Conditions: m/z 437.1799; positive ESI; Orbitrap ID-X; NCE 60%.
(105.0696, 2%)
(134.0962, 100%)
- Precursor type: [M+H]+
- Monoisotopic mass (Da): 436.1722
- Elemental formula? C21H23F3N4O3
- Can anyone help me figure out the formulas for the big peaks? 134.0962 C9H12N+
- Translate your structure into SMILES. Cc1ccc(N2CC(C(=O)N3CCC(c4nnc(C(F)(F)F)o4)CC3)CC2=O)cc1C
